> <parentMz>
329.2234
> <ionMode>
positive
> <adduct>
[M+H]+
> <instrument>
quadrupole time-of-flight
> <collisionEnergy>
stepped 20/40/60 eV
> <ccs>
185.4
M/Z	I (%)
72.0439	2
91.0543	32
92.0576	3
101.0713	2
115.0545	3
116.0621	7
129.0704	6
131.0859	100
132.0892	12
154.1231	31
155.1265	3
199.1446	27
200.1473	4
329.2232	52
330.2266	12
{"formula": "C20H28N2O2", "smiles": "O=C(CN1CCOC2CCCCC21)NC1CCCc2ccccc21", "name": "2-(octahydro-2H-1,4-benzoxazin-4-yl)-N-(1,2,3,4-tetrahydronaphthalen-1-yl)acetamide"}
